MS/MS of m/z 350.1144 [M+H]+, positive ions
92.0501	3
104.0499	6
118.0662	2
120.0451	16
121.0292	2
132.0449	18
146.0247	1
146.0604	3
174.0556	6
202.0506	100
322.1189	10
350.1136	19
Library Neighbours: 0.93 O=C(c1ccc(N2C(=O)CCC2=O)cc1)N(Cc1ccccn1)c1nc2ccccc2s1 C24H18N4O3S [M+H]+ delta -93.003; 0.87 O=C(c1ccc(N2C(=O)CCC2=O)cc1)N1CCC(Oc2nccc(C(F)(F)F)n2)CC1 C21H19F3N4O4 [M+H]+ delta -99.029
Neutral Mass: 349.1063
Formula: C19H15N3O4
Fragments: 202.0506 C11H8NO3+; 132.0449 C8H6NO+; 120.0451 C7H6NO+
Smiles: O=C1CN(C(=O)c2ccc(N3C(=O)CCC3=O)cc2)c2ccccc2N1
Instrument: Bruker timsTOF Pro 2
Collision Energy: stepped 20/40/60 eV
Ccs: 185.9
